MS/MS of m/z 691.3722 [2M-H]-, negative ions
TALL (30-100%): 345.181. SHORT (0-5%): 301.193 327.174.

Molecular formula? C19H26N2O4. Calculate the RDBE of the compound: 8. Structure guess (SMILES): O=C(CN1CCCC1C(=O)O)NCC1(c2ccccc2)CCOCC1. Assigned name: 1-({[(4-phenyloxan-4-yl)methyl]carbamoyl}methyl)pyrrolidine-2-carboxylic acid. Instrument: Bruker timsTOF Pro 2. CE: stepped 20/40/60 eV. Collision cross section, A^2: 265.3.
